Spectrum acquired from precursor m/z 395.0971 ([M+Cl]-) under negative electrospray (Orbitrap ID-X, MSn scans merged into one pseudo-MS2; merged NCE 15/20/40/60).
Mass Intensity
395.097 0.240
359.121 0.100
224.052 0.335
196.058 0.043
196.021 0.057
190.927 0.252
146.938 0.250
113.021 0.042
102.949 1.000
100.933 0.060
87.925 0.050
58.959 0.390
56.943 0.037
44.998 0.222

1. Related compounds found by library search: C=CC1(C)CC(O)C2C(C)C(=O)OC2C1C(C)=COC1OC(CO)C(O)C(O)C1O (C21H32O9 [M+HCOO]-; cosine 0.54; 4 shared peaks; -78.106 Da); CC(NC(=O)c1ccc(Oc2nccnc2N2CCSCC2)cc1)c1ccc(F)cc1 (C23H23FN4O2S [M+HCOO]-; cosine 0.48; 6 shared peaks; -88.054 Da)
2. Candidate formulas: C19H18F2N2O3 (-2.4 ppm), C19H21ClF4 (+2.5 ppm), C10H20N10OS2 (+3.9 ppm); 51 CHNOPSFCl formulas within 5 ppm
3. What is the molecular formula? C19H18F2N2O3
4. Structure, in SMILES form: COc1ccc(N2CC(C(=O)NCc3cc(F)cc(F)c3)CC2=O)cc1
